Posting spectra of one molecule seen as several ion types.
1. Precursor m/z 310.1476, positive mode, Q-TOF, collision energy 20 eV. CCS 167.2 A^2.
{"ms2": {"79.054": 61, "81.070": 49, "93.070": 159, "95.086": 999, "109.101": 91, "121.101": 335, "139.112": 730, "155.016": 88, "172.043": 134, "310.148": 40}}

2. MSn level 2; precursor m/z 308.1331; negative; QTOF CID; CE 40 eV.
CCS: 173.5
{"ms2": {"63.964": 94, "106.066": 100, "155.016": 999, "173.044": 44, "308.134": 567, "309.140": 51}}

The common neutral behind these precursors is 309.1403 from 310.1476 as [M+H]+; 309.1404 from 308.1331 as [M-H]-.
Identify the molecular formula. C16H23NO3S. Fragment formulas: from the [M-H]- precursor, 155.016 C7H7O2S-, 106.066 C7H8N-, 63.964 O2S-. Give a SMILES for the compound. Cc1cccc(S(=O)(=O)NC2CCCC23CCOCC3)c1. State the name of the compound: 3-methyl-N-{8-oxaspiro[4.5]decan-1-yl}benzene-1-sulfonamide.
